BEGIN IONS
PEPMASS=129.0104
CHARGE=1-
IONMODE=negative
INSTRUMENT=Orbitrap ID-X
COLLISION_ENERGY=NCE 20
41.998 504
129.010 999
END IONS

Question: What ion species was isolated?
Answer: [M-H]-
Question: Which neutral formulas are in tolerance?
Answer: C4H3FN2O2 (-1.4 ppm)
Question: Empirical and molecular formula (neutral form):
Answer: C4H3FN2O2
Question: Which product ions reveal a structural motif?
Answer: 41.998 = cyanate
Question: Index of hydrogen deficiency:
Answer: 4
Question: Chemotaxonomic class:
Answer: Organoheterocyclic compounds > Diazines > Pyrimidines and pyrimidine derivatives
Question: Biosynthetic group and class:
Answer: Alkaloids / Pseudoalkaloids
Question: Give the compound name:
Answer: 5-Fluorouracil
Question: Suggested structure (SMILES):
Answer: O=c1[nH]cc(F)c(=O)[nH]1
